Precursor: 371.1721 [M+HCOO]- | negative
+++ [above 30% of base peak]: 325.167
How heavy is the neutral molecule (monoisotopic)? 326.1743. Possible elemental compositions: C18H22N4O2 (-1.2 ppm), C13H22F4N4O (+2.8 ppm), C11H19FN10O (+3.6 ppm); 17 CHNOPSFCl formulas within 5 ppm. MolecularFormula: C18H22N4O2. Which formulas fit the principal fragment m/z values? 325.167 C18H21N4O2-. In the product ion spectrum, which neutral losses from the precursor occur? CH2O2 (formic acid from the adduct) to 325.167. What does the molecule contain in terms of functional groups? amide, phenol, benzene ring, piperazine, pyrimidine. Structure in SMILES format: CC(C)c1nccc(N2CCN(C(=O)c3cccc(O)c3)CC2)n1. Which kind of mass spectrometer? Orbitrap ID-X. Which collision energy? NCE 20%.
